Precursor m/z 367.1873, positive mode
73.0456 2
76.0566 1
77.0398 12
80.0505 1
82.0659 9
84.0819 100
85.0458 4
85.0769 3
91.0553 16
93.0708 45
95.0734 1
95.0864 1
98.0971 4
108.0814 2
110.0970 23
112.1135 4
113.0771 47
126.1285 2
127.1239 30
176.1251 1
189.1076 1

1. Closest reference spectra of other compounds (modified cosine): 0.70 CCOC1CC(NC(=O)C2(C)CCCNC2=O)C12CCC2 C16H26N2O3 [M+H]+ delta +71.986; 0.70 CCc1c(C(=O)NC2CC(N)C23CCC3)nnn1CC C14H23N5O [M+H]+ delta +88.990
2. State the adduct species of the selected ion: [M+H]+
3. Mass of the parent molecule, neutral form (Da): 366.1789
4. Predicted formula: C16H28F2N2O3S
5. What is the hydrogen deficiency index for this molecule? 3
6. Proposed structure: CC(C)CC1C(=O)NCCCN1S(=O)(=O)CC1CCCCC1(F)F
7. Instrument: Bruker timsTOF Pro 2
8. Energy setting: 60 eV
9. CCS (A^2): 181.6
